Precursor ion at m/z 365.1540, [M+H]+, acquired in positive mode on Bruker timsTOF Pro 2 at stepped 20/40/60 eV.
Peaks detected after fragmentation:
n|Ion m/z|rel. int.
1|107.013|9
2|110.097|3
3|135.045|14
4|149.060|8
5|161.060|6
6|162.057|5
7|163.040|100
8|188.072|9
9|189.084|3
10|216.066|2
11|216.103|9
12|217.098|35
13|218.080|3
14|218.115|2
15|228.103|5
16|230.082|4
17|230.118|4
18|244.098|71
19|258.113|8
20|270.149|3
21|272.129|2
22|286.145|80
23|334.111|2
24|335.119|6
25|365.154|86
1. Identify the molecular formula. C18H24N2O4S
2. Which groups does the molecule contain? amide; benzene ring; pyrrolidine
3. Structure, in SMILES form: C1CCC2(CCCN2C(=O)c2ccc3c(c2)OCCO3)CS1(=O)=NC
